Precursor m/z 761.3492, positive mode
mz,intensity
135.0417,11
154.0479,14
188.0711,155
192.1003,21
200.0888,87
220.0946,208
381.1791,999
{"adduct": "[2M+H]+", "formula": "C20H23F3N2O2", "fragments": "220.0946 C10H13F3NO+; 188.0711 C11H10NO2+", "groups": "amide, benzene ring, indole, piperidine, trifluoromethyl", "smiles": "CCOc1ccc2cc(C(=O)N3CCC(C(F)(F)F)C4(CCC4)C3)[nH]c2c1", "instrument": "Bruker timsTOF Pro 2", "collision_energy": "20/40/60 eV combined", "ccs": "268.7"}
